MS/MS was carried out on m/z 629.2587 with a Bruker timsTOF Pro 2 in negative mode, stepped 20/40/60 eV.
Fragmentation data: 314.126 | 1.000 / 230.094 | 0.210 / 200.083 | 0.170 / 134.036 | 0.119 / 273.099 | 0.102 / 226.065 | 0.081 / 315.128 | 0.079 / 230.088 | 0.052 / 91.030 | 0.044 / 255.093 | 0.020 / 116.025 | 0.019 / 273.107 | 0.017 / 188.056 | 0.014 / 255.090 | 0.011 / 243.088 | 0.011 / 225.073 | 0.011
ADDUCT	[2M-H]-
NEUTRAL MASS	315.1331
FORMULA	C15H17N5O3
FRAGMENTS	314.126 C15H16N5O3-; 273.099 C13H13N4O3-; 230.094 C12H12N3O2-; 200.083 C11H10N3O-; 134.036 C6H4N3O-; 91.030 C5H3N2-
GROUPS	amide; nitrile
SMILES	O1CCC(C(NC(=O)c2cc(C#N)c[nH]2)c2nc(C)no2)CC1
